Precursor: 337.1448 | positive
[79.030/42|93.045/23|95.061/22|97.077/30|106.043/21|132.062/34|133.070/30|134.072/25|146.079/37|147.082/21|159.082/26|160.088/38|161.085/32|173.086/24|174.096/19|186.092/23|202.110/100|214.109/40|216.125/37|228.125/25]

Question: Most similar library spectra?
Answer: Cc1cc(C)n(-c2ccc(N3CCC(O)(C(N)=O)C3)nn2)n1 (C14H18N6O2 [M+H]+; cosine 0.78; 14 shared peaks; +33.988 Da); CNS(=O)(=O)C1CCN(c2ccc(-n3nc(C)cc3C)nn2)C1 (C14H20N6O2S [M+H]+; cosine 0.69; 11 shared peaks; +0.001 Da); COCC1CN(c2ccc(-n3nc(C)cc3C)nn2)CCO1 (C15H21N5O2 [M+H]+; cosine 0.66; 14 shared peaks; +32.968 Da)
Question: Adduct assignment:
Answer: [M+H]+
Question: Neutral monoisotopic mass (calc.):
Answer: 336.1368
Question: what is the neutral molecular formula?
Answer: C14H20N6O2S
Question: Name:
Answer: 1-[6-(3,5-dimethyl-1H-pyrazol-1-yl)pyridazin-3-yl]piperidine-4-sulfonamide
Question: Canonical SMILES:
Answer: Cc1cc(C)n(-c2ccc(N3CCC(S(N)(=O)=O)CC3)nn2)n1
Question: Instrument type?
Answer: Bruker timsTOF Pro 2
Question: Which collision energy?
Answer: 60 eV
Question: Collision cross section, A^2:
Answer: 181.9
